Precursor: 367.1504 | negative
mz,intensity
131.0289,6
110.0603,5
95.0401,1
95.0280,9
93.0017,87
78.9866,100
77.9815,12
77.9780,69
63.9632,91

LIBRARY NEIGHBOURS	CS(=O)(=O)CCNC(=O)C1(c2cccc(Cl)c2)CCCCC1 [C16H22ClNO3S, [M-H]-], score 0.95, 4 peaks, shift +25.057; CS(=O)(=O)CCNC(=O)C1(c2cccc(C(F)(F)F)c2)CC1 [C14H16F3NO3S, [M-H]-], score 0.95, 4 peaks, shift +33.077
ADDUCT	[M-H]-
NEUTRAL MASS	368.1570
FORMULA	C18H25FN2O3S
SMILES	CC1(Cc2ccc(F)cc2)CCCN1C(=O)NC1CCCS(=O)(=O)C1
INSTRUMENT	Bruker timsTOF Pro 2
COLLISION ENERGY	60 eV
CCS	187.8
